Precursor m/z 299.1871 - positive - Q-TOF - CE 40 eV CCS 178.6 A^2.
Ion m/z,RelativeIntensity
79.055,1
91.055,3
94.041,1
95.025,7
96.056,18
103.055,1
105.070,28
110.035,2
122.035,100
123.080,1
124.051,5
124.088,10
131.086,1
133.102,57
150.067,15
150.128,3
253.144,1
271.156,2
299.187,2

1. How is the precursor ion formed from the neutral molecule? [M+H]+
2. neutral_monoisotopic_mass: 298.1794
3. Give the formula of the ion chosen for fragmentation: C17H23N4O+
4. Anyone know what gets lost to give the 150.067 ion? C10H15N
5. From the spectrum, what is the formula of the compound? C17H22N4O
6. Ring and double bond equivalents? 9
7. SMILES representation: CCc1ccc(CCNC(=O)c2cnn3c2NCCC3)cc1
